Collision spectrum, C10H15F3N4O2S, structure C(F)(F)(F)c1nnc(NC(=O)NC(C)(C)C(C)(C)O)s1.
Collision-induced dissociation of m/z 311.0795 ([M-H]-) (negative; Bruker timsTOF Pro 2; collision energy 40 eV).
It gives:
167.985;1.00 126.970;0.04 112.969;0.11 109.002;0.06 72.986;0.02
CCS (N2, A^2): 165.7
